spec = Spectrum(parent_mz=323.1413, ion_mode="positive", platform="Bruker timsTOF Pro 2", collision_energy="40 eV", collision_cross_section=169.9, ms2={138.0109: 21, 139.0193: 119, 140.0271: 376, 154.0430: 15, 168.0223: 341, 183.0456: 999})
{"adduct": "[M+H]+", "neutral_mass": "322.1329", "candidate_formulas": "C16H19FN2O4 (+3.5 ppm), C17H20F2N2S (+7.8 ppm), C13H20F6O2 (-8.5 ppm), C11H22N4O5S (+9.1 ppm); 48 CHNOPSFCl formulas within 10 ppm", "formula": "C16H19FN2O4", "fragments": "183.0456 C9H8FO3+, 140.0271 C7H5FO2+, 139.0193 C7H4FO2+", "smiles": "COc1ccc(F)c(C(=O)N2CCCC3C(=O)NCC32)c1OC"}
